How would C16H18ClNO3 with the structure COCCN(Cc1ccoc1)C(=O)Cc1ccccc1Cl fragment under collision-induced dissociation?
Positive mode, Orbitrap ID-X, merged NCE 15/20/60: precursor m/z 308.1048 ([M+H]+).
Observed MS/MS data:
BIG PEAKS: [81.0332 [C5H5O+]]
MID-SIZE PEAKS: [53.0384 [C4H5+] 125.0150 [C7H6Cl+] 196.0522 [C10H11ClNO+] 276.0789 [C15H15ClNO2+] 308.1041 [C16H19ClNO3+]]
SMALL PEAKS: [74.0597 [C3H8NO+] 88.0754 [C4H10NO+] 156.1016 [C8H14NO2+] 226.0629 [C11H13ClNO2+]]
